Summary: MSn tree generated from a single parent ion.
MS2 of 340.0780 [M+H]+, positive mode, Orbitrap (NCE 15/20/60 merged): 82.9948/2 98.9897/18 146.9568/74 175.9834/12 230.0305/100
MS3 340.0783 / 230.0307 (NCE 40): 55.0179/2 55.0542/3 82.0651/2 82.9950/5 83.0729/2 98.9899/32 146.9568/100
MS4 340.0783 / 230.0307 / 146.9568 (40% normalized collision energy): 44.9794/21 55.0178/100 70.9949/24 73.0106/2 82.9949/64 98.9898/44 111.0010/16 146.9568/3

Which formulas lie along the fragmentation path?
C14H18N3O3S2+, minus C5H6N2O gives C9H12NO2S2+, minus C5H9N gives C4H3O2S2+
{"formula": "C14H17N3O3S2", "smiles": "Cc1ccc(OC2CCCN(S(=O)(=O)c3cccs3)C2)nn1"}
